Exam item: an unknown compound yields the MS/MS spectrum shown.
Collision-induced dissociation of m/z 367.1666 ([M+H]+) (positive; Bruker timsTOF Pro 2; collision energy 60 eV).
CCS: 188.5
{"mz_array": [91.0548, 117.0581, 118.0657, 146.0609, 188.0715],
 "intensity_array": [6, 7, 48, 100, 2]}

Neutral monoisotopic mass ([M+H]+): 367.1666 - 1.0073 = 366.1593 Da
Mass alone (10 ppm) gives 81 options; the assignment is C21H22N2O4, error +3.7 ppm, RDBE 12.
Product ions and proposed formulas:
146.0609 C9H8NO+, loss of C12H15NO3
118.0657 C8H8N+, loss of C13H15NO4
117.0581 C8H7N+, loss of C13H16NO4
91.0548 C7H7+, loss of C14H16N2O4; benzyl/tropylium
Final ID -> COC(=O)C(Cc1ccccc1)NC(=O)c1ccc2c(c1)CCN2C(C)=O | C21H22N2O4
